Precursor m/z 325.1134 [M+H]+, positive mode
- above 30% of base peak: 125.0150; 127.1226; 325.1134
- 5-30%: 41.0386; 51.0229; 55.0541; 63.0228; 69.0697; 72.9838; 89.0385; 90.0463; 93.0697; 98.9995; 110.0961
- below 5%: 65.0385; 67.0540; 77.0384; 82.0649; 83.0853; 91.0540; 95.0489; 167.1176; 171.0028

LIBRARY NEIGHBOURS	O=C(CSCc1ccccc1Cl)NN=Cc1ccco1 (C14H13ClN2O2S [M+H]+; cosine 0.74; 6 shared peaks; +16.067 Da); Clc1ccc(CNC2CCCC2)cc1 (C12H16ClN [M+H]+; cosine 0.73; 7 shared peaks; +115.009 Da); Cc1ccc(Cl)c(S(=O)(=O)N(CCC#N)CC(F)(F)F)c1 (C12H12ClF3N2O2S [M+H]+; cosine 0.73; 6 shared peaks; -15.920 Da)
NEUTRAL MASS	324.1063
CANDIDATE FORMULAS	C16H21ClN2OS (-0.6 ppm), C12H20O10 (+1.5 ppm), C12H19F2N2O4P (+3.3 ppm), C19H14F2N2O (-4.0 ppm), C11H15F3N4O4 (+4.9 ppm); 28 CHNOPSFCl formulas within 5 ppm
FORMULA	C16H21ClN2OS
SMILES	C1CCCCCC1=NNC(=O)CSCc1ccccc1Cl
INSTRUMENT	Orbitrap ID-X, MSn scans merged into one pseudo-MS2
COLLISION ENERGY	stepped or merged NCE 20/30/40/60
